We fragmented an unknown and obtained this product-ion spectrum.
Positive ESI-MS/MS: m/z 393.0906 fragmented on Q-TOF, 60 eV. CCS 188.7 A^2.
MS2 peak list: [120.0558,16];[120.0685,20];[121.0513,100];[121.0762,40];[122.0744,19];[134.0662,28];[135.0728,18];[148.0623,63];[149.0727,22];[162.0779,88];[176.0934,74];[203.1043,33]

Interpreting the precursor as [M+H]+ gives M = 393.0906 - 1.0073, i.e. 392.0833 Da.
197 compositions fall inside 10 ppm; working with C16H17ClN6O2S (+2.8 ppm; RDBE 11).
Interpreting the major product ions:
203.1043 C9H11N6+, loss of C7H7ClO2S
176.0934 C8H10N5+, loss of C8H8ClNO2S
162.0779 C7H8N5+, loss of C9H10ClNO2S
148.0623 C6H6N5+, loss of C10H12ClNO2S
121.0513 C5H5N4+, loss of C11H13ClN2O2S
Annotated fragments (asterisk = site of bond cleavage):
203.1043 *N1CCN(c2ccc3nncn3n2)CC1
121.0513 *c1ccc2nncn2n1
Identification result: 1-(4-chloro-2-methylbenzenesulfonyl)-4-{[1,2,4]triazolo[4,3-b]pyridazin-6-yl}piperazine (C16H17ClN6O2S) with SMILES c1cc2nncn2nc1N1CCN(S(=O)(=O)c2ccc(Cl)cc2C)CC1.
